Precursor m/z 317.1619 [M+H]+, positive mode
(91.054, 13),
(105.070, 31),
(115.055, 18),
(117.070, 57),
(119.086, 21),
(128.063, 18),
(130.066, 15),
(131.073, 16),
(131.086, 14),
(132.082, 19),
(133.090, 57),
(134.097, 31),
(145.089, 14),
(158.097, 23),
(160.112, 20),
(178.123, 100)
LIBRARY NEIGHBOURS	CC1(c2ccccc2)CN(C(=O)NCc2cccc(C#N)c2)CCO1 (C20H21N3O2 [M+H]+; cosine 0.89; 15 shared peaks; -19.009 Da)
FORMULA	C16H20N4O3
PRECURSOR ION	C16H21N4O3+
FRAGMENTS	178.123 C11H16NO+, 134.097 C9H12N+, 133.090 C9H11N+, 117.070 C9H9+, 105.070 C8H9+
RDBE	9
SMILES	Cc1ccccc1C1CN(C(=O)NCc2nonc2C)CCO1
NAME	N-[(4-methyl-1,2,5-oxadiazol-3-yl)methyl]-2-(2-methylphenyl)morpholine-4-carboxamide
INSTRUMENT	Bruker timsTOF Pro 2
COLLISION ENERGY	40 eV
